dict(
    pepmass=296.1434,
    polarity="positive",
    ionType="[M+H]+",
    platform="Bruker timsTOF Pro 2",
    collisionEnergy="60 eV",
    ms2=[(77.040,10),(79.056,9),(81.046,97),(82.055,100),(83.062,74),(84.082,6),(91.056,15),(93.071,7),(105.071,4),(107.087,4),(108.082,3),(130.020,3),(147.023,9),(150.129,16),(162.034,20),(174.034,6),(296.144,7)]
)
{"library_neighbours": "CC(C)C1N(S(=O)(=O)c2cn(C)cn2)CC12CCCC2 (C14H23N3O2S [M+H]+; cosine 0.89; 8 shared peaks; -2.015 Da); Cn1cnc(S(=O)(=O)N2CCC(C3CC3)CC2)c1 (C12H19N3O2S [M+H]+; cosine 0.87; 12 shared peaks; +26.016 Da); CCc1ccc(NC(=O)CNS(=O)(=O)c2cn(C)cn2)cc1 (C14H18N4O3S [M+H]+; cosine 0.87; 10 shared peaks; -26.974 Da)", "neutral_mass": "295.1354", "formula": "C14H21N3O2S", "smiles": "Cn1cnc(S(=O)(=O)N2CC3C4CCC(C4)C3(C)C2)c1", "name": "(1S,2RS,7R)-2-methyl-4-[(1-methyl-1H-imidazol-4-yl)sulfonyl]-4-azatricyclo[5.2.1.0,2,6]decane"}
